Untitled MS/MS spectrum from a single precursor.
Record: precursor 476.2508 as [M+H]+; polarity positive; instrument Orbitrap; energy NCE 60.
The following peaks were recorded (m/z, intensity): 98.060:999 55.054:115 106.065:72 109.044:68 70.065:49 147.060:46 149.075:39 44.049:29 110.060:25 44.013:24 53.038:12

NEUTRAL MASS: 475.2435
PRECURSOR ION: C29H32F2N3O+
FRAGMENTS: 149.075 C10H10F+, 147.060 C10H8F+, 109.044 C7H6F+, 106.065 C7H8N+, 98.060 C5H8NO+, 70.065 C4H8N+, 55.054 C4H7+
DIAGNOSTIC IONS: 109.044 = fluorobenzyl
FORMULA: C29H31F2N3O
RDBE: 15
CLASS: Benzenoids > Benzene and substituted derivatives > Diphenylmethanes
GROUPS: lactam, tertiary amine, aniline nitrogen, benzene ring, piperidine, aryl fluoride
SMILES: O=C1NCN(c2ccccc2)C12CCN(CCCC(c1ccc(F)cc1)c1ccc(F)cc1)CC2
NAME: Fluspirilene
